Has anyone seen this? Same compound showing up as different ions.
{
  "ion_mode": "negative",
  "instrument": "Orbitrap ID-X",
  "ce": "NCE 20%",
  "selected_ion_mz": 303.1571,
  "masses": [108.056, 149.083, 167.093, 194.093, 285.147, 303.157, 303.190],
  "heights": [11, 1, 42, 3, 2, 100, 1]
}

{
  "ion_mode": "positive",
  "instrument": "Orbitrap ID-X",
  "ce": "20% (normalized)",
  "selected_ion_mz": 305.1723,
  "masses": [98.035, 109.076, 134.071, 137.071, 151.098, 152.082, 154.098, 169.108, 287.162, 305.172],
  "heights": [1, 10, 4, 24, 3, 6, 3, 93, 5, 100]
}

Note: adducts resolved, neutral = 304.1644 from 303.1571 as [M-H]-; 304.1650 from 305.1723 as [M+H]+.
FORMULA	C14H20N6O2
FRAGMENTS	from the [M-H]- precursor, 194.093 C9H12N3O2-, 167.093 C7H11N4O-, 108.056 C5H6N3-
SMILES	Cc1cc(C)nn1CC(=O)NCC1CCC(c2ncn[nH]2)O1
